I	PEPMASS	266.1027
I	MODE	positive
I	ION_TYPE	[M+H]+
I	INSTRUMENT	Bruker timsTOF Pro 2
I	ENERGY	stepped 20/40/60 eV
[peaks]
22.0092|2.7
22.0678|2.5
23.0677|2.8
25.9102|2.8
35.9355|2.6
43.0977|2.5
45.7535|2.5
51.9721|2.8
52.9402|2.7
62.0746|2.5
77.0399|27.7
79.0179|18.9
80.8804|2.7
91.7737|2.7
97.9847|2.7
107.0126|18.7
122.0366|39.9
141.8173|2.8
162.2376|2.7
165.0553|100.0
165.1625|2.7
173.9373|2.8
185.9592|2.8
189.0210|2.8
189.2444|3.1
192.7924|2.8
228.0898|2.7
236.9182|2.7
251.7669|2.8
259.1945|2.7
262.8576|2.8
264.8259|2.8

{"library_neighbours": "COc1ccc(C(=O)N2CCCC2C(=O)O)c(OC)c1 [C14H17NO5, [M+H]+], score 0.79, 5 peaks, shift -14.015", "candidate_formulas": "C13H15NO5 (+1.5 ppm), C7H16N5O4P (+5.4 ppm), C8H16ClF4N3 (-5.5 ppm), C12H16N3O2P (-9.8 ppm); 15 CHNOPSFCl formulas within 10 ppm", "formula": "C13H15NO5", "smiles": "COc1ccc(C(=O)NC2(C(=O)O)CC2)c(OC)c1", "name": "1-(2,4-dimethoxybenzamido)cyclopropane-1-carboxylic acid"}
